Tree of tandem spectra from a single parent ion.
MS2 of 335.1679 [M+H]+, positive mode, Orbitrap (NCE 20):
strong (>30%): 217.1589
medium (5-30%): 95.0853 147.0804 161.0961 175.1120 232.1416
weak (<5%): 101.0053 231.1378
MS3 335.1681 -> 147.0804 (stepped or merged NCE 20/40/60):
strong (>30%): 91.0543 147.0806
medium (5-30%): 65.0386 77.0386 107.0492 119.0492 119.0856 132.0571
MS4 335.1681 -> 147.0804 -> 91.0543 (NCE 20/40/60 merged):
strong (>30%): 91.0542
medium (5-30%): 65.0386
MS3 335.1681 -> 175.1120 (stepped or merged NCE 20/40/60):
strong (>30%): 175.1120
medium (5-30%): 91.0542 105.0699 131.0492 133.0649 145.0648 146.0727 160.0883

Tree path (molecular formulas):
C19H27O3S+ -(C9H16O2S)-> C10H11O+ -(C3H4O)-> C7H7+
C19H27O3S+ -(C7H12O2S)-> C12H15O+
Formula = C19H26O3S
Np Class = Terpenoids > Sesquiterpenoids > Eremophilane sesquiterpenoids
Name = Ues7BS5jmk
Smiles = CSC=CC(=O)OC1CCC2=CC(=O)C(=C(C)C)CC2(C)C1C
Main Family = Asteraceae
